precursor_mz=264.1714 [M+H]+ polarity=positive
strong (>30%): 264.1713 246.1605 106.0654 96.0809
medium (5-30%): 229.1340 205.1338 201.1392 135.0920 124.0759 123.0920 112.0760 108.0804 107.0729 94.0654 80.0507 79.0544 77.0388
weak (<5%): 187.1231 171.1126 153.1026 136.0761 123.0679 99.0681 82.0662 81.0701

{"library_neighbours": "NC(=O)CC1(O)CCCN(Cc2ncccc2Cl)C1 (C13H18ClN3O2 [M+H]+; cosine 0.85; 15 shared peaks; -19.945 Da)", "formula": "C14H21N3O2", "fragments": "246.1605 C14H20N3O+, 229.1340 C14H17N2O+, 201.1392 C13H17N2+, 107.0729 C7H9N+, 106.0654 C7H8N+, 96.0809 C6H10N+, 79.0544 C6H7+, 77.0388 C6H5+", "groups": "amide, alcohol, tertiary amine, pyridine, piperidine", "smiles": "Cc1cccc(CN2CCCC(O)(CC(N)=O)C2)n1", "instrument": "Bruker timsTOF Pro 2", "collision_energy": "stepped 20/40/60 eV", "ccs": "158.0"}
